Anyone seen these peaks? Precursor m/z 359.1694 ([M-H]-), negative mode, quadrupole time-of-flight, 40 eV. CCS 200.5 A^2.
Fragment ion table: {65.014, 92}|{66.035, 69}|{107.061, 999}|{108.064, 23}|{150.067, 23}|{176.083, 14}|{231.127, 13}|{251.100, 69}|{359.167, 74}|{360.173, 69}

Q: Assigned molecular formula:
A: C19H22F2N4O
Q: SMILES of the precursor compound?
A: n1[nH]c(C2CC2)cc1C(=O)NC1CCN(Cc2ccc(F)c(F)c2)CC1
